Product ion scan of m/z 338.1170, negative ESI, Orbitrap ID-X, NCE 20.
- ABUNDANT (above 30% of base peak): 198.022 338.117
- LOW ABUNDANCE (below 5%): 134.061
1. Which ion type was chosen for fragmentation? [M-H]-
2. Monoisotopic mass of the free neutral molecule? 339.1253
3. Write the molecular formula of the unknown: C15H21N3O4S
4. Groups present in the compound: amide, sulfonamide, benzene ring
5. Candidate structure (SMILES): CC(=O)Nc1ccc(S(=O)(=O)NNC(=O)C2CCCCC2)cc1
